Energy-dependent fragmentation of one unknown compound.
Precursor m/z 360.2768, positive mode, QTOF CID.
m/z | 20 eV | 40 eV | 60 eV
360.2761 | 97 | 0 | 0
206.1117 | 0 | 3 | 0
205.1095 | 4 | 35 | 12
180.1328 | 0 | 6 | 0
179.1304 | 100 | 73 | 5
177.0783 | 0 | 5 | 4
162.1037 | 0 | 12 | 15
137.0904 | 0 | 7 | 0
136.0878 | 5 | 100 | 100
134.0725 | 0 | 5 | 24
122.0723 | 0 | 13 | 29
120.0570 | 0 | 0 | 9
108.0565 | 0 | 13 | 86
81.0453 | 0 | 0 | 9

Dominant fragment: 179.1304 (C9H15N4+) at low energy, 136.0878 (C7H10N3+) at high energy.
Adduct:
[M+H]+
Give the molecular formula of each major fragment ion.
205.1095 C10H13N4O+; 179.1304 C9H15N4+; 162.1037 C9H12N3+; 136.0878 C7H10N3+; 134.0725 C7H8N3+; 122.0723 C6H8N3+; 108.0565 C5H6N3+
Molecular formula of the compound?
C20H33N5O
In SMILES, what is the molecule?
CCCCC1CCC(NC(=O)N2CCCN(c3cccnn3)CC2)CC1
